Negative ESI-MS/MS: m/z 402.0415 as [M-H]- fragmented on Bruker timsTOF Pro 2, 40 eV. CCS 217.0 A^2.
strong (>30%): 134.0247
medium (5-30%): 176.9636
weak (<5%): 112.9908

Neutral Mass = 403.0490
Candidate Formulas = C14H14FN3O8S (+0.5 ppm), C19H15Cl2N3O3 (-0.7 ppm), C14H18F4NO2PS2 (+8.7 ppm); 223 CHNOPSFCl formulas within 10 ppm
Formula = C19H15Cl2N3O3
Fragments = 176.9636 C5H3Cl2N2O-; 134.0247 C7H4NO2-
Groups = amide; benzene ring; aryl chloride
Smiles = O=C(Cn1ncc(Cl)c(Cl)c1=O)Nc1ccc(OCc2ccccc2)cc1
